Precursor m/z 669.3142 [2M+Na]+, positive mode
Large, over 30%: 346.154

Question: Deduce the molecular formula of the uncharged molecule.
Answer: C19H21N3O2
Question: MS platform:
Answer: Bruker timsTOF Pro 2
Question: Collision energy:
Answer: 20 eV
Question: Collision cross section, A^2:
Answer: 266.4
